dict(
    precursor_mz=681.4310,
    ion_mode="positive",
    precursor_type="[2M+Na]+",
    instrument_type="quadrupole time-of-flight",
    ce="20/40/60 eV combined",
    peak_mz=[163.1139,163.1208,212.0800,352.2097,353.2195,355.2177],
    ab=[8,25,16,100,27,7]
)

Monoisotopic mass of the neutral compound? 329.2216. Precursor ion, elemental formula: C36H54N10NaO2+. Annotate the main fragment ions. 352.2097 C18H27N5NaO+; 212.0800 C10H11N3NaO+; 163.1208 C8H16N2Na+. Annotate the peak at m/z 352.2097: C18H27N5NaO+. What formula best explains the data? C18H27N5O. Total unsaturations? 8. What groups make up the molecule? tertiary amine; urea; piperidine; pyrrolidine; pyrimidine. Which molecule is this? N-[2-(2-cyclopropylpyrimidin-5-yl)ethyl]-6-methyl-octahydro-1H-pyrrolo[2,3-c]pyridine-1-carboxamide. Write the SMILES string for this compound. C1CC2CCN(C)CC2N1C(=O)NCCc1cnc(C2CC2)nc1.
